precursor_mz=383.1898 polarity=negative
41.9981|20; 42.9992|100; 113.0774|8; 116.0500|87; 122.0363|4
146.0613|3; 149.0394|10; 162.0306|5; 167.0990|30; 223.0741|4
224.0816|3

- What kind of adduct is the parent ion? [M-H]-
- What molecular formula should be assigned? C19H25BN4O4
- Which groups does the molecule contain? amide; benzene ring
- In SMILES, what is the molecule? c1(CC(NC(=O)c2cnccn2)C(=O)NC(CC(C)C)B(O)O)ccccc1
- Name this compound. Bortezomib
- Which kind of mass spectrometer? Orbitrap ID-X
- Collision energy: NCE 60
